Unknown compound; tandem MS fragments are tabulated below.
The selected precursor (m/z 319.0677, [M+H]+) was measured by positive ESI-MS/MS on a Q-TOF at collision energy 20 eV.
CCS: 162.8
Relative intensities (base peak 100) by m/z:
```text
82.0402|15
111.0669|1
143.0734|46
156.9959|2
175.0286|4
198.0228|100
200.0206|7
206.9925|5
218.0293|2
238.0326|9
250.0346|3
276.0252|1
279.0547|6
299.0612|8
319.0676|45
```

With [M+H]+ as the ion type, we get M = 319.0677 - 1.0073 = 318.0604.
80 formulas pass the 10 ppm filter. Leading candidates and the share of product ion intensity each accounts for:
C8H13F3N4O4S -1.7 ppm, 100%
C11H12F2N4O3S +1.9 ppm, 100%
C9H14F4N4S2 +2.6 ppm, 97%
C9H17F2N2O4PS -3.3 ppm, 100%
C16H9F3N2O2 -3.7 ppm, 95%
Fragment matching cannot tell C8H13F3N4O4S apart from C11H12F2N4O3S; the correct formula is C11H12F2N4O3S (+1.9 ppm, RDBE 7).
What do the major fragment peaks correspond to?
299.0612 C11H12FN4O3S+, loss of hydrogen fluoride (FH)
279.0547 C11H11N4O3S+, loss of F2H2
206.9925 C7H5F2O3S+, loss of C4H8N4
198.0228 C8H8NO3S+, loss of C3H5F2N3
82.0402 C3H4N3+, loss of C8H9F2NO3S
Here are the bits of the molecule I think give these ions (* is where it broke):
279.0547 *C(*)Oc1ccccc1S(=O)(=O)N(C)Cc1nnc[nH]1
206.9925 *S(=O)(=O)c1ccccc1OC(F)F
198.0228 *CN(C)S(=O)(=O)c1ccccc1O*
82.0402 *Cc1nnc[nH]1
Assigned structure CN(Cc1nnc[nH]1)S(=O)(=O)c1ccccc1OC(F)F; molecular formula C11H12F2N4O3S.
